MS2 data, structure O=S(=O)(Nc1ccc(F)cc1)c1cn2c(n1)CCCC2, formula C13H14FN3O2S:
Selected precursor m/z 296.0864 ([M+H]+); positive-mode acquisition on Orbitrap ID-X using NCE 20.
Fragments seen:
203.049[100]; 296.086[84]; 123.092[27]; 111.048[17]; 137.071[6]
